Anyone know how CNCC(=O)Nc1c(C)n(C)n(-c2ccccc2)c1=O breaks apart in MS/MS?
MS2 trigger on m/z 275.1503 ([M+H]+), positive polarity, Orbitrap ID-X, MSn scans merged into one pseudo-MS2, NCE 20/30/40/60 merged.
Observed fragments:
major	275.1502, 214.0974, 204.1130, 56.0493
moderate	257.1395, 244.1079, 187.0864, 159.0915, 132.0807, 95.0490, 94.0649, 83.0602, 65.0384, 44.0493
minor	201.1020, 104.0492
